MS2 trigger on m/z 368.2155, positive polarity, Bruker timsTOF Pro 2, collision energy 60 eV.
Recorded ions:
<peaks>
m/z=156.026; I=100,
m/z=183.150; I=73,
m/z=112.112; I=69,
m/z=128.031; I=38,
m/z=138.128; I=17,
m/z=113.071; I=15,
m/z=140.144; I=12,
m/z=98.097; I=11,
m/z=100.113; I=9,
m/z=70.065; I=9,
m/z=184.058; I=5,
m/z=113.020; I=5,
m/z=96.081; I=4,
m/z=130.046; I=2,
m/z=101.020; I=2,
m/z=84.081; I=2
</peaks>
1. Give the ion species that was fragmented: [M+H]+
2. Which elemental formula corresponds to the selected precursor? C19H28F2N3O2+
3. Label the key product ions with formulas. 183.150 C10H19N2O+, 156.026 C7H4F2NO+, 140.144 C9H18N+, 138.128 C9H16N+, 128.031 C6H4F2N+, 113.071 C5H9N2O+, 112.112 C7H14N+, 98.097 C6H12N+
4. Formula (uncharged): C19H27F2N3O2
5. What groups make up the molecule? amide, tertiary amine, benzene ring, piperidine, aryl fluoride
6. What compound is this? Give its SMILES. CCN(C(=O)C(=O)NCCCN1CCC(C)CC1)c1ccc(F)c(F)c1
7. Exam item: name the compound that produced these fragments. N'-(3,4-difluorophenyl)-N'-ethyl-N-[3-(4-methylpiperidin-1-yl)propyl]ethanediamide
